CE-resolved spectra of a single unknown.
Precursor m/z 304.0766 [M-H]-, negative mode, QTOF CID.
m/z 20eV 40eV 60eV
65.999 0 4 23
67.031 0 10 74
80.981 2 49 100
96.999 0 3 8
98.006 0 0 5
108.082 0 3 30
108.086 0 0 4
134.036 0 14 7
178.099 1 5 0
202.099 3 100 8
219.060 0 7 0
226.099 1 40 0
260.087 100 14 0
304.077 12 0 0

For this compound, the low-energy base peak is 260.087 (C13H14N3OS-) and the high-energy base peak is 80.981 (C4HS-).
1. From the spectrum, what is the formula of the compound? C14H15N3O3S
2. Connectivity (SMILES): n1(C2CCCC2)nccc1C(=O)Nc1cc(C(=O)O)cs1
